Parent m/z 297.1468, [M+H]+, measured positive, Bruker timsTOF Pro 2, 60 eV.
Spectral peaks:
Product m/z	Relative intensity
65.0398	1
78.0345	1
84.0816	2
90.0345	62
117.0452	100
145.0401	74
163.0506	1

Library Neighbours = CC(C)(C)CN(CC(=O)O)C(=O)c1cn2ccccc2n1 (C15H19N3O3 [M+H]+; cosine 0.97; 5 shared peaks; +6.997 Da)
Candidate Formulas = C17H19F3O (+2.4 ppm), C14H21ClN4O (-2.9 ppm), C15H16N6O (+3.3 ppm), C14H20N2O5 (+7.8 ppm); 31 CHNOPSFCl formulas within 10 ppm
Formula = C15H16N6O
Fragments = 145.0401 C8H5N2O+, 117.0452 C7H5N2+, 90.0345 C6H4N+
Smiles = O=C(c1cn2ccccc2n1)N1CCCCC1c1nc[nH]n1
